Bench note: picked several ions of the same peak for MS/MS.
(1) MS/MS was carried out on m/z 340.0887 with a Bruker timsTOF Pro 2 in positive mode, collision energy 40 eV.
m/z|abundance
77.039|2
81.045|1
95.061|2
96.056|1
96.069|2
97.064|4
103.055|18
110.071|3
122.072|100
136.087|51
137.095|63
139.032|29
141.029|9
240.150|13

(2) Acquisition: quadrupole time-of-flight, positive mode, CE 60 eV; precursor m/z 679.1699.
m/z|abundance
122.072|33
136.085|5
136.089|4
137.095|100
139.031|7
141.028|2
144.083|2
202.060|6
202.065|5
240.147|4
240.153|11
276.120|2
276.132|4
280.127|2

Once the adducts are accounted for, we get 339.0814 from 340.0887 as [M+H]+, 339.0813 from 679.1699 as [2M+H]+.
{"formula": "C15H18ClN3O2S", "fragments": "from the [M+H]+ precursor, 136.087 C7H10N3+, 122.072 C6H8N3+, 103.055 C8H7+", "smiles": "Cc1nnc(CS(=O)(=O)C(C)c2ccccc2Cl)n1C1CC1"}
